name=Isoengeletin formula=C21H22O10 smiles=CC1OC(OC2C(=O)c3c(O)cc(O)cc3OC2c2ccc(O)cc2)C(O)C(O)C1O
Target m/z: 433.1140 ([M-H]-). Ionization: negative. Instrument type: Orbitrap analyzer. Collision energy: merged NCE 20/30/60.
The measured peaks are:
+++, > 30 %: 152.011 [C7H4O4-]	178.998 [C8H3O5-]	269.045 [C15H9O5-]	433.116 | ++, 5–30 %: 107.013 [C6H3O2-]	124.016 [C6H4O3-]	125.024 [C6H5O3-]	151.003 [C7H3O4-]	180.006 [C8H4O5-]	259.060 [C14H11O5-]	286.048 [C15H10O6-]	287.056 [C15H11O6-] | +, ≤ 5 %: 59.013 [C2H3O2-]	63.023 [C5H3-]	65.003 [C4HO-]	83.013 [C4H3O2-]	135.044 [C8H7O2-]	169.014 [C7H5O5-]
